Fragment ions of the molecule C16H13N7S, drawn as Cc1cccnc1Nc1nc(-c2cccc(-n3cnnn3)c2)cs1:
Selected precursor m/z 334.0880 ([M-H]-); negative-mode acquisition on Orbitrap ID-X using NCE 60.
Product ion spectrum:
>30%: [132.055 173.016 [C9H5N2S-] 258.076]
5-30%: [172.009 [C9H4N2S-]]
